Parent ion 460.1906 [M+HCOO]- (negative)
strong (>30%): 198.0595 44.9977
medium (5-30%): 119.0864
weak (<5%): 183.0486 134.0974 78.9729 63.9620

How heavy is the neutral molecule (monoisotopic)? 415.1930. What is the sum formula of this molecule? C22H29N3O3S. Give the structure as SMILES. Cc1ccc(CNC(=O)C2CCN(S(=O)(=O)c3c(C)cc(C)cc3C)CC2)cn1. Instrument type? Orbitrap ID-X. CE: NCE 60%.
